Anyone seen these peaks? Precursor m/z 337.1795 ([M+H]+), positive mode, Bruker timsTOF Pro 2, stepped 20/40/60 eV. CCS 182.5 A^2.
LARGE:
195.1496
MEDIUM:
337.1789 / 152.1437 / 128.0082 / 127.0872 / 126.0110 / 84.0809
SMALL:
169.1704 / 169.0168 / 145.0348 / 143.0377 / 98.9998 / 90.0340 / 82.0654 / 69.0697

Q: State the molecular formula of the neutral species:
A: C17H25ClN4O
Q: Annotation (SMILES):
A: O=C(NCc1ccc(Cl)cn1)NC1CCN(C2CCCC2)CC1
